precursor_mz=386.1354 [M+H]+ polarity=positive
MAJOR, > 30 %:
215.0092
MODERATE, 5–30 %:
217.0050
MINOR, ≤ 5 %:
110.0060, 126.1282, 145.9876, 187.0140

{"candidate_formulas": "C17H21F2N3O3S (+2.5 ppm), C17H24FN3O2S2 (-3.3 ppm), C10H24N7O5PS (-4.2 ppm); 119 CHNOPSFCl formulas within 10 ppm", "formula": "C17H21F2N3O3S", "smiles": "Cn1nc(C(F)F)c2cc(C(=O)NC(CC3CCCCC3)C(=O)O)sc21", "instrument": "Bruker timsTOF Pro 2", "collision_energy": "40 eV", "ccs": "191.0"}
